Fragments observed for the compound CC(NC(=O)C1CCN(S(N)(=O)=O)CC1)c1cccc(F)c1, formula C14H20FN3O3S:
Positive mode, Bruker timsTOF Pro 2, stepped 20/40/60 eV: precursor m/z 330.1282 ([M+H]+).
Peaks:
s 30-100%	103.0547, 123.0610, 163.0542, 191.0489
m 5-30%	77.0390, 82.0656, 84.0811, 109.0069, 208.0754, 330.1275
w 0-5%	112.0761, 146.0274, 165.0494, 193.0466
CCS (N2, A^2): 175.8
